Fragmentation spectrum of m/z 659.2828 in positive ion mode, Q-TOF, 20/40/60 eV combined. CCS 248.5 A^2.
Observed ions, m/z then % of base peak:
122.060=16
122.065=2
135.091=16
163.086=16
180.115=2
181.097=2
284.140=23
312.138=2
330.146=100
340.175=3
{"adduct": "[2M+H]+", "formula": "C17H19N3O4", "smiles": "O=C(O)C1c2ccoc2CCN1C(=O)Cc1n[nH]c2c1CCCC2"}
